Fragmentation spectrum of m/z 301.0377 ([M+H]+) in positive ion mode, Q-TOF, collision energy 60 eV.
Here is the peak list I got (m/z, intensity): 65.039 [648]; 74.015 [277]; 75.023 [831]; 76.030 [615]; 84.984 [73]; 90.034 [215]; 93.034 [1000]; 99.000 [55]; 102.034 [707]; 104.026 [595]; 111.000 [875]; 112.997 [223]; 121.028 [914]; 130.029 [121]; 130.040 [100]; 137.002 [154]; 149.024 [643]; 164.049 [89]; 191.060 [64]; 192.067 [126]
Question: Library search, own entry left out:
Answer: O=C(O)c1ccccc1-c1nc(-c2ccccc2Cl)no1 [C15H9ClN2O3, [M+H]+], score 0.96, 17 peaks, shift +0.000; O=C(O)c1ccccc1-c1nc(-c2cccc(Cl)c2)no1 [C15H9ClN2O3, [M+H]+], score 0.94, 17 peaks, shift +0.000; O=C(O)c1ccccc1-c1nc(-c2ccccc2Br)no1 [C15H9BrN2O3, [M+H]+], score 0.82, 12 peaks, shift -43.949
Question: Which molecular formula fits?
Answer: C15H9ClN2O3
Question: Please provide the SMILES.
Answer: c1cccc(-c2nc(-c3ccc(Cl)cc3)no2)c1C(=O)O
